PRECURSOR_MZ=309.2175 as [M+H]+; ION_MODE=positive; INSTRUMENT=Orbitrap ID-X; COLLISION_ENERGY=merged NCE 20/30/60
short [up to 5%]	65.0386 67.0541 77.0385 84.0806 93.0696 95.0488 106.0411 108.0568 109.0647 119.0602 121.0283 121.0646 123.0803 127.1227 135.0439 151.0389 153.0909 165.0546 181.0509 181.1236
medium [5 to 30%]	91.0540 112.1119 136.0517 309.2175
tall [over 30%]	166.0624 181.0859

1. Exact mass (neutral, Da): 308.2100
2. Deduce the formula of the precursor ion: C17H29N2O3+
3. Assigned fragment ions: 181.0859 C10H13O3+; 166.0624 C9H10O3+; 136.0517 C8H8O2+
4. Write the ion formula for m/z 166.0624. C9H10O3+
5. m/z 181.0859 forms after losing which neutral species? C7H16N2
6. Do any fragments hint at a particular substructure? 91.0540 = benzyl/tropylium
7. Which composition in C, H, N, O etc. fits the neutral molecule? C17H28N2O3
8. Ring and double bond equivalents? 5
9. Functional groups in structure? methoxy, secondary amine, tertiary amine, benzene ring, pyrrolidine
10. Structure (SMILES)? CCN1CCCC1CNCc1ccc(OC)c(OC)c1OC
